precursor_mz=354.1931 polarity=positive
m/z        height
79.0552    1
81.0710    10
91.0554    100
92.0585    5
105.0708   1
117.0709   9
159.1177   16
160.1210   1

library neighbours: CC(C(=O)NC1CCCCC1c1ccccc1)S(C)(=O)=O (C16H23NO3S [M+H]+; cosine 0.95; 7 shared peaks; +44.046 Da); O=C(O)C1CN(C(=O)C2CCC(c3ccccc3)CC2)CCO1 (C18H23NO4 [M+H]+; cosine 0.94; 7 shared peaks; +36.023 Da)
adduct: [M+H]+
formula: C19H23N5O2
rdbe: 11
smiles: NC(=O)c1cn(C2CN(C(=O)C3CCC(c4ccccc4)CC3)C2)nn1
instrument: Bruker timsTOF Pro 2
collision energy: 40 eV
ccs: 199.9
